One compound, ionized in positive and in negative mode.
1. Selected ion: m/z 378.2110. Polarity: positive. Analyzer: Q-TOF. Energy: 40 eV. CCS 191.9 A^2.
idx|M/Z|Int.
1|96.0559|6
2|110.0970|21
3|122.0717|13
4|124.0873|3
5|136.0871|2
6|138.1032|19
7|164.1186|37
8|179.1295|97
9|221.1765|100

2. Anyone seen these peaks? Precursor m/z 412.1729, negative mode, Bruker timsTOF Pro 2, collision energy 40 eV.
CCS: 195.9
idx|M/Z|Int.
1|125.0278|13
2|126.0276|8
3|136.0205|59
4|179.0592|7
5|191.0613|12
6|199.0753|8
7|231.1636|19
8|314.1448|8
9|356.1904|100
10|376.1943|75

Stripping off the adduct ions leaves 377.2037 from 378.2110 as [M+H]+; 377.2035 from 412.1729 as [M+Cl]-.
formula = C19H25F2N5O
fragments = from the [M+Cl]- precursor, 376.1943 C19H24F2N5O-, 356.1904 C19H23FN5O-, 136.0205 C7H3FNO-
smiles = c1cc(F)c(NC(=O)C(C)N2CCCC(c3nncn3C(C)C)C2)cc1F
